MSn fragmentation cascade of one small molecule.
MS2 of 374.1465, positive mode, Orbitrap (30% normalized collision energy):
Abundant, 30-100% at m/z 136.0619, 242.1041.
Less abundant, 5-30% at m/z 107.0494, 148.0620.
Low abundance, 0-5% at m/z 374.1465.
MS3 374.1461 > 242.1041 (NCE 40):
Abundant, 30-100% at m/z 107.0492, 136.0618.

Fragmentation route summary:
C17H20N5O5+ -(C5H8O4)-> C12H12N5O+
Adduct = [M+H]+
Formula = C17H19N5O5
Np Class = Carbohydrates; Nucleosides; Purine nucleos(t)ides
Smiles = OCC1OC(n2cnc3c(NCc4ccc(O)cc4)ncnc32)C(O)C1O
Name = N6-(4-Hydroxybenzyl)-adenosine
